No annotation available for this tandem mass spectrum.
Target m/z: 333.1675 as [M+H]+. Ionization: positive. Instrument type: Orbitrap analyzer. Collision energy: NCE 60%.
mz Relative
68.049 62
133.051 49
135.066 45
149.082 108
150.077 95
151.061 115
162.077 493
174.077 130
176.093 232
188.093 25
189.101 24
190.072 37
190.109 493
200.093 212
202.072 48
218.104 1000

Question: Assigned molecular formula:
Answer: C15H20N6O3
Question: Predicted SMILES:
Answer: C1COC(C(=O)N2CCOCC2)CN1c1ncnc2c1ncn2C
Question: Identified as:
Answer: 9-methyl-6-[2-(morpholine-4-carbonyl)morpholin-4-yl]-9H-purine
